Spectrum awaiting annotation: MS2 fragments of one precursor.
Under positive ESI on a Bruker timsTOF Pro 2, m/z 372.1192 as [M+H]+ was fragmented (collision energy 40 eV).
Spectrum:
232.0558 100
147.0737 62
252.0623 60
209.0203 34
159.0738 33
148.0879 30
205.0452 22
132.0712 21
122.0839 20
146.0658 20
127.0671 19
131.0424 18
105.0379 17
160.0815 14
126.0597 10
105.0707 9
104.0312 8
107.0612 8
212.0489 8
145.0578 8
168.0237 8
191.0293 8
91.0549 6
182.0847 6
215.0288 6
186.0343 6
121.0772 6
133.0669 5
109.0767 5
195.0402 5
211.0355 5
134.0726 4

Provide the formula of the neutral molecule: C16H19F2N3O3S
Give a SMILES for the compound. Cc1nn(C)c(S(=O)(=O)N2CCOCC2c2ccccc2)c1C(F)F
